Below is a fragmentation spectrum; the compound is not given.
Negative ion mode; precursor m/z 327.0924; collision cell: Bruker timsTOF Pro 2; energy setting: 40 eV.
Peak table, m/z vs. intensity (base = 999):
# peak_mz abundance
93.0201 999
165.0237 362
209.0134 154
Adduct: [M-H]-
Formula: C16H16N4O2S
Smiles: Cc1cccc(C(C)OC(=O)c2sc(-c3nnc[nH]3)nc2C)c1
